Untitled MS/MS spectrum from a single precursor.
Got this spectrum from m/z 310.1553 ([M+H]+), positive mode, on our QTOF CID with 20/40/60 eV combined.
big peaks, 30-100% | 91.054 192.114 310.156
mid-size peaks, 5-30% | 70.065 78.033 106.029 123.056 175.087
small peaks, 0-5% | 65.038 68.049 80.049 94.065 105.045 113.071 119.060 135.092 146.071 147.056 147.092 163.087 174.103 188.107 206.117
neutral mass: 309.1477
precursor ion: C18H20N3O2+
fragments: 192.114 C10H14N3O+, 175.087 C10H11N2O+, 123.056 C6H7N2O+, 106.029 C6H4NO+, 91.054 C7H7+, 80.049 C5H6N+, 78.033 C5H4N+, 70.065 C4H8N+
diagnostic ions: 91.054 = benzyl/tropylium, 70.065 = pyrrolinium (proline/pyrrolidine immonium)
formula: C18H19N3O2
rdbe: 11
groups: amide, benzene ring, pyridine, pyrrolidine
smiles: O=C(NC1CCN(C(=O)Cc2ccccc2)C1)c1ccncc1
